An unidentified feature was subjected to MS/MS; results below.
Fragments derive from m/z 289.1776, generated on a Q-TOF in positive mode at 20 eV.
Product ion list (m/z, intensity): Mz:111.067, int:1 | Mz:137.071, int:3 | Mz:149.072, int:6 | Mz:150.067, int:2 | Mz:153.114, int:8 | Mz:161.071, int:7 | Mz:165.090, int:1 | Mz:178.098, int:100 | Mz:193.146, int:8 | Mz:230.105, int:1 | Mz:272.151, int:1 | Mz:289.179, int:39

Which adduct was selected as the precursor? [M+H]+. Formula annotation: C14H20N6O. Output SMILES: C1CCN(Cc2ncnn2C(C)C)C1c1ccc(O)nn1.
